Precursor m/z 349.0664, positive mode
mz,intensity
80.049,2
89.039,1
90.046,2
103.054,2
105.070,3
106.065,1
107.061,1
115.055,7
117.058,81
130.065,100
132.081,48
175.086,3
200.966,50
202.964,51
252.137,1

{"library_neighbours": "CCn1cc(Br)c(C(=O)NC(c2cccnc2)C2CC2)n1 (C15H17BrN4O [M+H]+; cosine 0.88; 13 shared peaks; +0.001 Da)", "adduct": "[M+H]+", "neutral_mass": "348.0586", "formula": "C15H17BrN4O", "fragments": "200.966 C6H6BrN2O+; 175.086 C10H11N2O+; 132.081 C9H10N+; 130.065 C9H8N+; 117.058 C8H7N+; 115.055 C9H7+", "name": "4-bromo-N-[cyclopropyl(pyridin-3-yl)methyl]-1,5-dimethyl-1H-pyrazole-3-carboxamide", "smiles": "Cc1c(Br)c(C(=O)NC(c2cccnc2)C2CC2)nn1C", "instrument": "Bruker timsTOF Pro 2", "collision_energy": "40 eV", "ccs": "180.4"}
